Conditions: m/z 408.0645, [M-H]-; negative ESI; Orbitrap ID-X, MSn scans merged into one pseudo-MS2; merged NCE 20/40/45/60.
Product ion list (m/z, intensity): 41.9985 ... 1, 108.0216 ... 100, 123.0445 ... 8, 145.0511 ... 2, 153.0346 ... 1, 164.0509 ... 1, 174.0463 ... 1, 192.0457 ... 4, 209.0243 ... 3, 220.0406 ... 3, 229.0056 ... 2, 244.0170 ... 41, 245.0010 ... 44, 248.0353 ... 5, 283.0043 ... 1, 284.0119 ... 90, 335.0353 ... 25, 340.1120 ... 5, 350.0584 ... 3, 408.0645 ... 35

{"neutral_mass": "409.0717", "fragments": "284.0119 C15H7ClNO3-, 248.0353 C15H6NO3-, 244.0170 C13H7ClNO2-, 192.0457 C13H6NO-, 123.0445 C7H7O2-", "formula": "C22H16ClNO5", "rdbe": "15", "groups": "amide, methoxy, benzene ring, aryl chloride", "smiles": "c1cc(OC)ccc1OCC(=O)Nc1ccc2c(=O)c3cccc(Cl)c3oc2c1"}
